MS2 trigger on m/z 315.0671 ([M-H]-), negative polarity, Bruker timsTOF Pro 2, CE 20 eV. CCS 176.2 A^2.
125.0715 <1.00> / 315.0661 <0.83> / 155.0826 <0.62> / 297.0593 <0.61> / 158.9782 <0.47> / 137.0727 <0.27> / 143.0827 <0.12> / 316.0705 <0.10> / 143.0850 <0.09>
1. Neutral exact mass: 316.0745
2. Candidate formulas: C14H18Cl2N2O2 (-0.5 ppm), C10H19ClFN2O4P (-3.6 ppm), C11H11F3N6S (+8.2 ppm), C11H15F3O7 (-8.3 ppm); 71 CHNOPSFCl formulas within 10 ppm
3. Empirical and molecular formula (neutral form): C14H18Cl2N2O2
4. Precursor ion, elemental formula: C14H17Cl2N2O2-
5. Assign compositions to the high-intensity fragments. 297.0593 C14H15Cl2N2O-; 158.9782 C7H5Cl2-; 155.0826 C7H11N2O2-; 143.0827 C6H11N2O2-; 137.0727 C7H9N2O-; 125.0715 C6H9N2O-
6. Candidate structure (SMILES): NC(=O)CCCNC(=O)CCCc1ccc(Cl)c(Cl)c1
7. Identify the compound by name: 4-[4-(3,4-dichlorophenyl)butanamido]butanamide
